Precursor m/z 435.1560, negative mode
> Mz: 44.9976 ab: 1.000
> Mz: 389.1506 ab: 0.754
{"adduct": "[M+HCOO]-", "neutral_mass": "390.1580", "formula": "C23H22N2O4", "neutral_losses": "CH2O2 (formic acid from the adduct) to 389.1506", "rdbe": "14", "smiles": "c12ccccc1Oc1ccc(C(=O)NC(C)Cc3ccco3)cc1N(CC)C2=O", "name": "10-ETHYL-N-[1-(2-FURYL)-2-PROPANYL]-11-OXO-10,11-DIHYDRODIBENZO[B,F][1,4]OXAZEPINE-8-CARBOXAMIDE", "instrument": "Orbitrap ID-X", "collision_energy": "15% (normalized)"}
